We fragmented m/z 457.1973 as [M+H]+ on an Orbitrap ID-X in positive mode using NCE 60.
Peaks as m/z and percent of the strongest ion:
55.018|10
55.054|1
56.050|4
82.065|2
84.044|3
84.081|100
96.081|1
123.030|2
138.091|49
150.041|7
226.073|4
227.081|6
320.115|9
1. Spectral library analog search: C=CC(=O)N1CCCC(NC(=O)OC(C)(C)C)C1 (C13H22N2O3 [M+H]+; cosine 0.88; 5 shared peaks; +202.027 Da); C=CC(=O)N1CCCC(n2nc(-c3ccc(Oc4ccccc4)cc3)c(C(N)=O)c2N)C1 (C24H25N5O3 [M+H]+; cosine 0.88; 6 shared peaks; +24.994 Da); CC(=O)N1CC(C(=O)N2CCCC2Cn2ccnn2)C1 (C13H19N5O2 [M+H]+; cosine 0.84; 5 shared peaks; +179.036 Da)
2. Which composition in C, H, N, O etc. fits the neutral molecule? C25H24N6O3
3. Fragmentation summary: 320.115 C17H14N5O2+; 150.041 C5H4N5O+; 138.091 C8H12NO+; 84.081 C5H10N+; 55.018 C3H3O+
4. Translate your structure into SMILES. c12ncnc(N)c1n(-c1ccc(Oc3ccccc3)cc1)c(=O)n2C1CCCN(C(=O)C=C)C1
